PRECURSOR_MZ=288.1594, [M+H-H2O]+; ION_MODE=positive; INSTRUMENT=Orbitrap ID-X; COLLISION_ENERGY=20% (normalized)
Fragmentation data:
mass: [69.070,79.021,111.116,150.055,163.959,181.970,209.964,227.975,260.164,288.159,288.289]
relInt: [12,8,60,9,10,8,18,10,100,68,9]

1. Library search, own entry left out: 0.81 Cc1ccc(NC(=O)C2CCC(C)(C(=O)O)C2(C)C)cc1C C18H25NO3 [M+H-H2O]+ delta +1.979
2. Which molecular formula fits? C17H23NO4
3. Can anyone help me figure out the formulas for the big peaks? 260.164 C16H22NO2+; 111.116 C8H15+; 69.070 C5H9+
4. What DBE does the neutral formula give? 7
5. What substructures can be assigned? carboxylic acid; amide; methoxy; benzene ring
6. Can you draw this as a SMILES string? COc1ccc(NC(=O)C2CCC(C)(C(=O)O)C2(C)C)cc1
